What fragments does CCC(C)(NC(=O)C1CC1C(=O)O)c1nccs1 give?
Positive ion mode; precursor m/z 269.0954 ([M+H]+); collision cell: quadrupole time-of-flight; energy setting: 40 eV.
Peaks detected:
- Big peaks (>30%): 98.006, 140.053 [C7H10NS+]
- Mid-size peaks (5-30%): 99.014, 112.022 [C5H6NS+], 125.030 [C6H7NS+], 142.049
- Small peaks (<5%): 86.006 [C3H4NS+], 100.021, 124.022 [C6H6NS+]
